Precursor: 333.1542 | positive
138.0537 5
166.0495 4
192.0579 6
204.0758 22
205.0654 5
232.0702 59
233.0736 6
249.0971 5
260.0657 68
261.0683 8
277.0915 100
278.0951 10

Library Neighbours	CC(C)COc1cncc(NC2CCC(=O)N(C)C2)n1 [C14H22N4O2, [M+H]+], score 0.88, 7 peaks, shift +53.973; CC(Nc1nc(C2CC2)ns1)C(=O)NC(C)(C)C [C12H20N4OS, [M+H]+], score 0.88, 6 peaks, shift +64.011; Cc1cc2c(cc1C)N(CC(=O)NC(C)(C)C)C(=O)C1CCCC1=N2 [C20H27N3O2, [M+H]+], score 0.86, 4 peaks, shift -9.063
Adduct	[M+H]+
Candidate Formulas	C15H24O8 (-0.6 ppm), C14H19F3N4O2 (+2.7 ppm), C11H20N6O6 (+7.5 ppm), C17H16N8 (-8.6 ppm), C20H17FN4 (+9.6 ppm); 49 CHNOPSFCl formulas within 10 ppm
Formula	C14H19F3N4O2
Neutral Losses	C4H8 (butene) to 277.0915
Rdbe	6
Smiles	CC(C)COc1cncc(N2CC(C(N)=O)C(C(F)(F)F)C2)n1
Instrument	Bruker timsTOF Pro 2
Collision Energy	40 eV
Ccs	178.4
